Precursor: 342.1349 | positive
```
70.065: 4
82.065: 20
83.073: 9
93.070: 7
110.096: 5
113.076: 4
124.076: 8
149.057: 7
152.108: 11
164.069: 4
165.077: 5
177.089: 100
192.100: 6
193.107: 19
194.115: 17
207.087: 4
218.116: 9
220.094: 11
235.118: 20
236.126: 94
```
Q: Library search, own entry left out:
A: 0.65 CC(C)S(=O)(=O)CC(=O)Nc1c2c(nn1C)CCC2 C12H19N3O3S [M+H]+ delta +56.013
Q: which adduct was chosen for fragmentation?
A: [M+H]+
Q: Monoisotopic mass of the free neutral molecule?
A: 341.1272
Q: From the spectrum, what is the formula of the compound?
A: C14H22F3NO3S
Q: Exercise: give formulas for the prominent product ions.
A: 236.126 C11H17F3NO+; 220.094 C10H13F3NO+; 194.115 C9H15F3N+; 177.089 C9H12F3+; 82.065 C5H8N+
Q: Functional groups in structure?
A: amide; sulfone; piperidine; pyrrolidine; trifluoromethyl
Q: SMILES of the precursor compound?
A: C(C1CC2CCC(C1)N2C(=O)CS(=O)(=O)C(C)C)C(F)(F)F
Q: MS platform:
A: Bruker timsTOF Pro 2
Q: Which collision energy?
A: 40 eV
Q: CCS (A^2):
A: 171.4
